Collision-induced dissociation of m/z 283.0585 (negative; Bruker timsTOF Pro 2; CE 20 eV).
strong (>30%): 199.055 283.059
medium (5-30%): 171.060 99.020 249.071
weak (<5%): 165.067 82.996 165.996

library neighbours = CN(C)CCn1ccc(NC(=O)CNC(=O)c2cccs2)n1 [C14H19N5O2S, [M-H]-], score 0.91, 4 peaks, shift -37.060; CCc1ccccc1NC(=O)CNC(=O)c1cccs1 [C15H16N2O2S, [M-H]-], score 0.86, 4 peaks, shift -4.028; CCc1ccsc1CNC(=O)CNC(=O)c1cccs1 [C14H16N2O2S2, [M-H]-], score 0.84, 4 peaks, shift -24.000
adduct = [M-H]-
neutral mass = 284.0653
candidate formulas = C12H16N2O2S2 (+1.6 ppm), C11H12F4O4 (-4.9 ppm), C11H13ClN4O3 (-6.5 ppm), C7H14FN4O5P (-9.9 ppm); 47 CHNOPSFCl formulas within 10 ppm
formula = C12H16N2O2S2
precursor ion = C12H15N2O2S2-
neutral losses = H2S (hydrogen sulfide) to 249.071
rdbe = 6
smiles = C1CSC(CNC(=O)CNC(=O)c2cccs2)C1
